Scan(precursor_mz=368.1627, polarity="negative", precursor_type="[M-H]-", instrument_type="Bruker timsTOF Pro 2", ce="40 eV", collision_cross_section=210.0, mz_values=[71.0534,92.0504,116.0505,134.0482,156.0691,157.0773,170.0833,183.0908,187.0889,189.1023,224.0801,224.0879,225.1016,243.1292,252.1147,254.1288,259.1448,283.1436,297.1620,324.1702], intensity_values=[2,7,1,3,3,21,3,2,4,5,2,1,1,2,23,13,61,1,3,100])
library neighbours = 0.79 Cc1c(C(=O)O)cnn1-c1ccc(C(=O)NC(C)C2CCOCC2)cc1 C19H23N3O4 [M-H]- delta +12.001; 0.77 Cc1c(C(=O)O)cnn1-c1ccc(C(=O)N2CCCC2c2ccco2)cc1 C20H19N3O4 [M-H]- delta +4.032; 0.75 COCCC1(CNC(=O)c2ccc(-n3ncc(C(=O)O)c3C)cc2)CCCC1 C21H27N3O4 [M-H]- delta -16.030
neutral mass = 369.1689
candidate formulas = C20H23N3O4 (+3.0 ppm), C11H28N7O3PS (-3.3 ppm), C12H27N5O6S (+4.8 ppm), C21H24FN3S (+6.7 ppm); 65 CHNOPSFCl formulas within 10 ppm
formula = C20H23N3O4
groups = carboxylic acid; amide; benzene ring; pyrazole
smiles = C1(C)(C)C(NC(=O)c2ccc(-n3ncc(C(=O)O)c3C)cc2)C2CCOC21
name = 1-[4-({7,7-dimethyl-2-oxabicyclo[3.2.0]heptan-6-yl}carbamoyl)phenyl]-5-methyl-1H-pyrazole-4-carboxylic acid
